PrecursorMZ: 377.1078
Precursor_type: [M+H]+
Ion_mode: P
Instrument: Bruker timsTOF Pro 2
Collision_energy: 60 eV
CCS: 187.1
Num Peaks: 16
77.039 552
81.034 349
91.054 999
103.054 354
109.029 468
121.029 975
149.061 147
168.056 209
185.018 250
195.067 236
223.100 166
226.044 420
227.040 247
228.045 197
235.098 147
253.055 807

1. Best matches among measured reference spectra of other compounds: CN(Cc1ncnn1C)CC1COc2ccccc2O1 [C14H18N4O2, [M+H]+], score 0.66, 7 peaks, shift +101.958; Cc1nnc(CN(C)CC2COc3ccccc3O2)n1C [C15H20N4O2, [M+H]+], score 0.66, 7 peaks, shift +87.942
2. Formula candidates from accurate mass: C20H16N4O2S (+3.0 ppm), C14H23F3O4S2 (+4.1 ppm), C19H15F3N2O3 (-7.9 ppm), C10H18ClN10O2P (-9.3 ppm); 147 CHNOPSFCl formulas within 10 ppm
3. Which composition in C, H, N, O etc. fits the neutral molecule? C20H16N4O2S
4. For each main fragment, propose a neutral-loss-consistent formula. 253.055 C13H9N4S+; 121.029 C7H5O2+; 91.054 C7H7+
5. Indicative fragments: 77.039 = phenyl
6. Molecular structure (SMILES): c1ccc(-n2ncc3c(SCC4COc5ccccc5O4)ncnc32)cc1
7. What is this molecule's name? 4-{[(2,3-dihydro-1,4-benzodioxin-2-yl)methyl]sulfanyl}-1-phenyl-1H-pyrazolo[3,4-d]pyrimidine
